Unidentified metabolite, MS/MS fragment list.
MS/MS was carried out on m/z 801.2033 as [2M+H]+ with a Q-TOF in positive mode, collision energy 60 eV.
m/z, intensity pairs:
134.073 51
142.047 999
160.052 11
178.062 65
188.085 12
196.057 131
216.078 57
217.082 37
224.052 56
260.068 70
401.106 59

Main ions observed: 196.057 C10H8F2NO+; 142.047 C7H6F2N+. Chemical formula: C19H14F2N4O4. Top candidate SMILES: O=C(Nc1ccc(-c2noc(=O)[nH]2)cc1)C1CC(=O)N(c2ccc(F)cc2F)C1.
